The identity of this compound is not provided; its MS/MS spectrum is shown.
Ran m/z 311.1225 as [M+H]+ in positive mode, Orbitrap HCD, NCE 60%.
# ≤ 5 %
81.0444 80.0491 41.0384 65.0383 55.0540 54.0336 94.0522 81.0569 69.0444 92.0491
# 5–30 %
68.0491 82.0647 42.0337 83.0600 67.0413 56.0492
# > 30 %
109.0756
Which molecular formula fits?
C13H13F3N6
Elucidated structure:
Cn1cc(CCNc2nccn3nc(C(F)(F)F)cc23)cn1
